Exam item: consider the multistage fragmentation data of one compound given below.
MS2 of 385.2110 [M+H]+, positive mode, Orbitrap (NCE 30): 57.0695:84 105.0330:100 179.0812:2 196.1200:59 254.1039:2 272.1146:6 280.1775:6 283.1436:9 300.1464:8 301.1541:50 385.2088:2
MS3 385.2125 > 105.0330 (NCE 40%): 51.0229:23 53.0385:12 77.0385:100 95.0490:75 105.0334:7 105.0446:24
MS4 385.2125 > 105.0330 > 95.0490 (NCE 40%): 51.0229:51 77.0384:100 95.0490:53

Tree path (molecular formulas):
C22H29N2O4+ -(C15H24N2O3)-> C7H5O+
FORMULA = C22H28N2O4
SMILES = CCOc1cc(NC(=O)C(C)(C)C)c(OCC)cc1NC(=O)c1ccccc1
